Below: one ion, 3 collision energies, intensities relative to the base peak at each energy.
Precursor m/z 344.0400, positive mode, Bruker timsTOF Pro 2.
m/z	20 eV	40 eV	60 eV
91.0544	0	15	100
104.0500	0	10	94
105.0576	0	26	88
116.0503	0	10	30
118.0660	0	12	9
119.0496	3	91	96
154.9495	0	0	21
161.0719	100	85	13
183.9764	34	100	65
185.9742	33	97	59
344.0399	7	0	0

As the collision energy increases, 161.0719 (C9H9N2O+) gives way to 91.0544 (C7H7+) as the dominant ion.
ADDUCT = [M+H]+
FRAGMENTS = 183.9764 C7H7BrN+; 161.0719 C9H9N2O+; 154.9495 C6H4Br+; 105.0576 C7H7N+; 104.0500 C7H6N+; 91.0544 C7H7+
FORMULA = C16H14BrN3O
SMILES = Cc1ccccc1-c1nnc(CNc2ccc(Br)cc2)o1
